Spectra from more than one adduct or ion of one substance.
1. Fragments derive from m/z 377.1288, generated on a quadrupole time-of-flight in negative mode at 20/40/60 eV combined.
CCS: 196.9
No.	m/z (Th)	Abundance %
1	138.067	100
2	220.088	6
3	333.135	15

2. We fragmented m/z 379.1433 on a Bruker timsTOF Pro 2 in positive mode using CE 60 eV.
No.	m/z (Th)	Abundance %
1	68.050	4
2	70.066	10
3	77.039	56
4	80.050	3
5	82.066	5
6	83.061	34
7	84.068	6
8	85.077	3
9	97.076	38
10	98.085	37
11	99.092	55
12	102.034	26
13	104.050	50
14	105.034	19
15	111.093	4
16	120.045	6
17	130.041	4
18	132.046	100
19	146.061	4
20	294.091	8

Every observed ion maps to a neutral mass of 378.1361 from 377.1288 as [M-H]-, 378.1360 from 379.1433 as [M+H]+.
Question: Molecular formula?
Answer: C17H22N4O4S
Question: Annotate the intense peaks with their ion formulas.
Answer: from the [M-H]- precursor, 138.067 C6H8N3O-
Question: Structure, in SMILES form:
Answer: O=C(CN1CCN(S(=O)(=O)Cc2noc3ccccc23)CC1)NC1CC1
